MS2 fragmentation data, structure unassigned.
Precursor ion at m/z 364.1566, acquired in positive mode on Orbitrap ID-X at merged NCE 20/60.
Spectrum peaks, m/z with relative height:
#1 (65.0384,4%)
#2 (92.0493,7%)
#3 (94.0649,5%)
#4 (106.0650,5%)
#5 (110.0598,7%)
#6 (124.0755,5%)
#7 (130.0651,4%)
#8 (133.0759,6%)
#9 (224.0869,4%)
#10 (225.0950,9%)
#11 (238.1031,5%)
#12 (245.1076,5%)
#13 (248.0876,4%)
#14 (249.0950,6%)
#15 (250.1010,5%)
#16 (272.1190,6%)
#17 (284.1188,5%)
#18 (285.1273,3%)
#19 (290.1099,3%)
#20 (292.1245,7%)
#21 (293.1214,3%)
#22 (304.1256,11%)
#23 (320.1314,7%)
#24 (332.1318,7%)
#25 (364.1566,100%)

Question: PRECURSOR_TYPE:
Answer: [M+H]+
Question: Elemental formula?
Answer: C20H18FN5O
Question: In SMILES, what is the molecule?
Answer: Cc1cccc(-c2[nH]ncc2-c2ccc(F)c(-c3cnn(CCO)c3)c2)n1
